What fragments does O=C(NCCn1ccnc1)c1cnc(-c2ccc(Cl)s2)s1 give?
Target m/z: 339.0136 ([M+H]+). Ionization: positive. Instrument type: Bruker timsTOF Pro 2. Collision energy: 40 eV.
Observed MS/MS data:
strong (>30%): 199.940 227.935 270.977
medium (5-30%): 69.045
Collision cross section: 182.1
